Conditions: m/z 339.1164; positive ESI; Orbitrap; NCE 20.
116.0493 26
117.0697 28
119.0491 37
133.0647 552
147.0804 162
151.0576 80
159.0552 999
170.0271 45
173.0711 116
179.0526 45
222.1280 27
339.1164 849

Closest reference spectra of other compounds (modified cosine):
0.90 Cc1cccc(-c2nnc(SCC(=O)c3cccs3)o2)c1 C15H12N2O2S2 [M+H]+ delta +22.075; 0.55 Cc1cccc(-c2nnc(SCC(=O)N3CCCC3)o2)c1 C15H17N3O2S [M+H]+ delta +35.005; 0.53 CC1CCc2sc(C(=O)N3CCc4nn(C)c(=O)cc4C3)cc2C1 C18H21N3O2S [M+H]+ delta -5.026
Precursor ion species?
[M+H]+
Monoisotopic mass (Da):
338.1089
What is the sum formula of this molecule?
C19H18N2O2S
Major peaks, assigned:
179.0526 C10H11OS+, 159.0552 C9H7N2O+, 151.0576 C9H11S+, 147.0804 C10H11O+, 133.0647 C9H9O+, 119.0491 C8H7O+
Annotated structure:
C(Sc1nnc(-c2ccccc2C)o1)C(=O)c1cc(C)ccc1C
Compound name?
1-(2,5-dimethylphenyl)-2-{[5-(2-methylphenyl)-1,3,4-oxadiazol-2-yl]sulfanyl}ethanone
